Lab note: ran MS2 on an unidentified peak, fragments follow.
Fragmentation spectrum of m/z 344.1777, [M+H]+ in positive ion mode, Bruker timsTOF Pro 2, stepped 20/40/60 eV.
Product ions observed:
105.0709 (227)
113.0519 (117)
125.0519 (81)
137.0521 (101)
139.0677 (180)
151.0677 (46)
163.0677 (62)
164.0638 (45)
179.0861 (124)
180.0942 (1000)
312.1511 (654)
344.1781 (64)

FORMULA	C19H22FN3O2
SMILES	COCc1cccc(CC(=O)N2CCN(c3ncccc3F)CC2)c1
